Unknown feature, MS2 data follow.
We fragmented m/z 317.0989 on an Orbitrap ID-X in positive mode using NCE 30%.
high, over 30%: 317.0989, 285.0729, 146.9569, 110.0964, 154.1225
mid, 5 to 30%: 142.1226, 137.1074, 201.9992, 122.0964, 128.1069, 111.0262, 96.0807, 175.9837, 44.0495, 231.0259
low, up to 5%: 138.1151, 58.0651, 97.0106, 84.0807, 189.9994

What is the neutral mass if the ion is [M+H]+? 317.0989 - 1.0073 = 316.0916 Da.
Note: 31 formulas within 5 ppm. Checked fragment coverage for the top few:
C13H20N2O3S2 +0.3 ppm, 100%
C9H17FN2O9 -0.6 ppm, 84%
C10H16ClF3N4O2 +0.7 ppm, 83%
C11H20ClF2N2O2P -0.9 ppm, 95%
C9H16F3N4O3P +1.3 ppm, 83%
Fragment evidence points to C13H20N2O3S2; deviation +0.3 ppm, 5 rings plus double bonds.
Fragment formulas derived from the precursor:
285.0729 C12H17N2O2S2+, loss of methanol (CH4O)
154.1225 C9H16NO+, loss of C4H5NO2S2
146.9569 C4H3O2S2+, loss of C9H18N2O
142.1226 C8H16NO+, loss of C5H5NO2S2
110.0964 C7H12N+, loss of C6H9NO3S2
The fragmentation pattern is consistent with COC1CCN(C2CN(S(=O)(=O)c3cccs3)C2)CC1, formula C13H20N2O3S2.
